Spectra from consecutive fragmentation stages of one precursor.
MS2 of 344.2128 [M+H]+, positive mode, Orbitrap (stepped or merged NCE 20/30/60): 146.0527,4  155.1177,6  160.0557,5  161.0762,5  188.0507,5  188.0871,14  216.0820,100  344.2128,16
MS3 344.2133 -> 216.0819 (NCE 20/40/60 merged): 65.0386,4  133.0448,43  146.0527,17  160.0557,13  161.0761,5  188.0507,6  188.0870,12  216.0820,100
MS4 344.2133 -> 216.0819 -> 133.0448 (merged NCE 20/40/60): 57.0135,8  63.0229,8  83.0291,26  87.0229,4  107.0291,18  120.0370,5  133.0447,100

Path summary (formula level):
C20H27FN3O+ -(C7H16N2)-> C13H11FNO+
{"formula": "C20H26FN3O", "smiles": "CCCN1CCN(C(=O)c2cc(-c3ccc(F)cc3)cn2CC)CC1", "name": "1-[1-ETHYL-4-(4-FLUOROPHENYL)-1H-PYRROLE-2-CARBONYL]-4-PROPYLPIPERAZINE"}
